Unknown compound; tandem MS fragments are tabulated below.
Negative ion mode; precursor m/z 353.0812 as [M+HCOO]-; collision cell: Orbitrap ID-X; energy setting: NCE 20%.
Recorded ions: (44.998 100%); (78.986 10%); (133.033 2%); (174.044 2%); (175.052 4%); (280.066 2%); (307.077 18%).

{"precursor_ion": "C15H17N2O6S-", "formula": "C14H16N2O4S", "groups": "amide, sulfone, benzene ring, pyrrolidine", "smiles": "CS(=O)(=O)C1CCN(C(=O)Cc2noc3ccccc23)C1"}
